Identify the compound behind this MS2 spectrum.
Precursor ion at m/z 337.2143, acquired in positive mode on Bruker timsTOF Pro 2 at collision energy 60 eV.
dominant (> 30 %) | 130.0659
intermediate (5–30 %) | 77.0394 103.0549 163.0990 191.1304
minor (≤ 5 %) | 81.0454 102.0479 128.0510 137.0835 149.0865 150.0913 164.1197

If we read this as [M+H]+, the neutral should be 337.2143 - 1.0073 = 336.2070 Da.
Within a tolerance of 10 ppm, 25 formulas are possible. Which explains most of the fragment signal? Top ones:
C16H25FN6O -1.1 ppm, 98%
C19H24N6 +2.3 ppm, 96%
C18H29ClN4 -3.1 ppm, 96%
C18H28N2O4 +6.3 ppm, 73%
C16H28N6S -7.7 ppm, 98%
Tied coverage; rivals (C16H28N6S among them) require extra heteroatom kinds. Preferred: C19H24N6, +2.3 ppm, RDBE 11.
Product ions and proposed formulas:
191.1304 C10H15N4+, loss of C9H10N2
163.0990 C8H11N4+, loss of C11H14N2
130.0659 C9H8N+, loss of C10H17N5
81.0454 C4H5N2+, loss of C15H20N4
77.0394 C6H5+, loss of C13H20N6; phenyl
The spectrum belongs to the C19H24N6 compound c1c(NC)ncnc1N1CCCC1CNCc1ccc2[nH]ccc2c1.
